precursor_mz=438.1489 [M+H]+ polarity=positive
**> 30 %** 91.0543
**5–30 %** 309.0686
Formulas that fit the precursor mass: C15H23Cl2F2N9 (-1.2 ppm), C23H23N3O4S (+1.6 ppm), C16H20FN9O3S (+5.1 ppm), C15H22ClF2N7O4 (+6.0 ppm), C24H21F2N3OS (+9.8 ppm); 210 CHNOPSFCl formulas within 10 ppm. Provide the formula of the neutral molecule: C23H23N3O4S. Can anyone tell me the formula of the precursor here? C23H24N3O4S+. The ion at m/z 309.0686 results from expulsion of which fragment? C6H11NO2. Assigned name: 1-{2-[(3-benzyl-4-oxo-3,4-dihydroquinazolin-2-yl)sulfanyl]acetyl}piperidine-4-carboxylic acid. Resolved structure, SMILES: O=C(O)C1CCN(C(=O)CSc2nc3ccccc3c(=O)n2Cc2ccccc2)CC1. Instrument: Bruker timsTOF Pro 2. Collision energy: 40 eV. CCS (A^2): 203.5.
